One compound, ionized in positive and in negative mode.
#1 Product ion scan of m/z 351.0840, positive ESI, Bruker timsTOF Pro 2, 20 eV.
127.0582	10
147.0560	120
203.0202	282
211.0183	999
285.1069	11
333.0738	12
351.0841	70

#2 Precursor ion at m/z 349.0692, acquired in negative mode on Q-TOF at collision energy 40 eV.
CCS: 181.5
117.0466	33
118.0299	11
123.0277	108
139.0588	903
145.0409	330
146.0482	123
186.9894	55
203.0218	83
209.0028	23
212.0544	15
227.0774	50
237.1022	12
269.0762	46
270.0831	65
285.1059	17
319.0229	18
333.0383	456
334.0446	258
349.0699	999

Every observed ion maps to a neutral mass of 350.0767 from 351.0840 as [M+H]+, 350.0765 from 349.0692 as [M-H]-.
1. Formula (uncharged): C16H18N2O3S2
2. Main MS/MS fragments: from the [M-H]- precursor, 334.0446 C15H14N2O3S2-, 333.0383 C15H13N2O3S2-, 146.0482 C8H6N2O-, 145.0409 C8H5N2O-, 139.0588 C8H11S-
3. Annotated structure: CC(C)(C)c1ccc(S(=O)(=O)Nc2cccc3c2C(=O)NC3)s1
